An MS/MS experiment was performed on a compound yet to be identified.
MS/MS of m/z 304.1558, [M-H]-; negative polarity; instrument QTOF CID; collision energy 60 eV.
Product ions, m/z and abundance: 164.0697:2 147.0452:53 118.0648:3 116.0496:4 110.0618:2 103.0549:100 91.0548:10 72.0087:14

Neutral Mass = 305.1627
Precursor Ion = C17H22NO4-
Fragments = 147.0452 C9H7O2-, 103.0549 C8H7-, 72.0087 C2H2NO2-
Formula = C17H23NO4
Rdbe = 7
Groups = carboxylic acid, amide, benzene ring
Smiles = CC1CCC(CCC(=O)NC(Cc2ccccc2)C(=O)O)O1
Name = 2-[3-(5-methyloxolan-2-yl)propanamido]-3-phenylpropanoic acid
